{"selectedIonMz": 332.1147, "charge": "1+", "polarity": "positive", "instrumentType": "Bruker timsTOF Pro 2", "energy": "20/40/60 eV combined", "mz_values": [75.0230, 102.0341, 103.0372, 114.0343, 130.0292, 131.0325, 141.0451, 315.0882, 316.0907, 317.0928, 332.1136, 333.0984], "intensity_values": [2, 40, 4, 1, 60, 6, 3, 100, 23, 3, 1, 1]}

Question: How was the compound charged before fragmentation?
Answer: [M+H]+
Question: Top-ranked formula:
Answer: C18H13N5O2
Question: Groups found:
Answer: amide; nitrile; benzene ring; pyrazole
Question: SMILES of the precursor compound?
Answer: N#Cc1cccc(C(=O)Nc2ccc(-n3ccc(C(N)=O)n3)cc2)c1
Question: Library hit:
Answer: 1-[4-(3-cyanobenzamido)phenyl]-1H-pyrazole-3-carboxamide
